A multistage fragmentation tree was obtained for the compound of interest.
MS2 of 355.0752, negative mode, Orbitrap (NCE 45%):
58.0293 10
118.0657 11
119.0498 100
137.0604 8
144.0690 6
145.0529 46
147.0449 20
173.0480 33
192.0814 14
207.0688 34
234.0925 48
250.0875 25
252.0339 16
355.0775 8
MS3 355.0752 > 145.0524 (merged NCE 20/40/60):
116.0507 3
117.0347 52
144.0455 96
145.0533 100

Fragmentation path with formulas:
C18H15N2O4S- -(C9H8NO3S)-> C9H7NO-
Adduct: [M-H]-
Formula: C18H16N2O4S
Smiles: CC(=O)NS(=O)(=O)c1ccc(-c2c(-c3ccccc3)noc2C)cc1
